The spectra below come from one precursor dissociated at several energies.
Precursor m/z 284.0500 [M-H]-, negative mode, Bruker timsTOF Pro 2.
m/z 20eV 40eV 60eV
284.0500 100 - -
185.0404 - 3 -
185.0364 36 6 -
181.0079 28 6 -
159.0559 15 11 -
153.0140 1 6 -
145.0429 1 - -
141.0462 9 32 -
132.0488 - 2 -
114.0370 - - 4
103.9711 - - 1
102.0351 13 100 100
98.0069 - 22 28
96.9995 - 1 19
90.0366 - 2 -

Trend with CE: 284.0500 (C14H10N3O2S-) dominant early, 102.0351 (C7H4N-) dominant late.
FRAGMENTS: 185.0364 C10H5N2O2-; 181.0079 C7H5N2O2S-; 159.0559 C9H7N2O-; 141.0462 C9H5N2-; 102.0351 C7H4N-; 98.0069 C4H4NS-; 96.9995 C4H3NS-
FORMULA: C14H11N3O2S
SMILES: N#Cc1ccc(C(=O)NCC(=O)Nc2ccsc2)cc1
